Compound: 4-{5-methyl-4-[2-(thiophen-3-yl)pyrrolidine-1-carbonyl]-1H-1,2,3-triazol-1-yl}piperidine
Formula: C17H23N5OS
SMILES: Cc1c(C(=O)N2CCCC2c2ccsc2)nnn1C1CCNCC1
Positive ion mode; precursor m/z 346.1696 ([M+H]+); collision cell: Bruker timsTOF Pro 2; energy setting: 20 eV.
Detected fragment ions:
m/z 82.0662 I 22, m/z 84.0818 I 25, m/z 136.0763 I 9, m/z 137.0429 I 4
m/z 165.1030 I 12, m/z 166.0327 I 11, m/z 167.1185 I 9, m/z 168.0485 I 4
m/z 192.0489 I 5, m/z 220.0797 I 19, m/z 221.1119 I 6, m/z 235.0910 I 20
m/z 249.1062 I 74, m/z 263.0969 I 29, m/z 318.1638 I 9, m/z 346.1706 I 100
